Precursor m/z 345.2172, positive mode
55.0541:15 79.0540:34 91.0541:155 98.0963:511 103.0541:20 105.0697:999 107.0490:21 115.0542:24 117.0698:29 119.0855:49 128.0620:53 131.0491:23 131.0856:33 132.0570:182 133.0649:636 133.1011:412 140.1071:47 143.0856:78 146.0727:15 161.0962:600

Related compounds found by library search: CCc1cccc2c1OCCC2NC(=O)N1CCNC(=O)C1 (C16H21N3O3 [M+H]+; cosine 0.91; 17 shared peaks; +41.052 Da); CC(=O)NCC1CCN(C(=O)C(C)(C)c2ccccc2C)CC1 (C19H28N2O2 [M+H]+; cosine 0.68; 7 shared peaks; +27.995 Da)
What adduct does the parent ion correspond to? [M+H]+
Proposed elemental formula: C20H28N2O3
Which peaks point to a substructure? 91.0541 = benzyl/tropylium
Translate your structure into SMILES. CCc1cccc2c1OCCC2NC(=O)C1(NC(C)=O)CCCCC1
MS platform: Orbitrap ID-X
CE: 60% (normalized)
